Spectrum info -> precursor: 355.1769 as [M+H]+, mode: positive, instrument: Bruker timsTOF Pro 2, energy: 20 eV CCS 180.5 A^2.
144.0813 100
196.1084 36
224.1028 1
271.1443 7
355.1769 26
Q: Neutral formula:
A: C19H22N4O3
Q: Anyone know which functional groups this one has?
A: amide; methoxy; benzene ring; indole; pyrrolidine
Q: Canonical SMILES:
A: c1(C)cn(CC(=O)N2CC(OC)CC2c2nnc(C)o2)c2ccccc12
Q: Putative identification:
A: 1-[(2R,4S)-4-methoxy-2-(5-methyl-1,3,4-oxadiazol-2-yl)pyrrolidin-1-yl]-2-(3-methyl-1H-indol-1-yl)ethan-1-one
